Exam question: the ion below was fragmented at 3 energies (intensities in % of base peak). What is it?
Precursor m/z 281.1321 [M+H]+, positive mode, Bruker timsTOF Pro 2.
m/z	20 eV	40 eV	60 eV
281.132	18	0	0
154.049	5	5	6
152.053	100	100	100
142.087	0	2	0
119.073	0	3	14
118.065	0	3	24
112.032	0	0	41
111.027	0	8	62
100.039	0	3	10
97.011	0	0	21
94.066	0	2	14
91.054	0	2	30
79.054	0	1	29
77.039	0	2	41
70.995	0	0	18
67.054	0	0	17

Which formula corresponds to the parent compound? C14H20N2O2S
Inferred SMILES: CC1CC(N(C)Cc2nc3c(s2)CCCC3)C(=O)O1
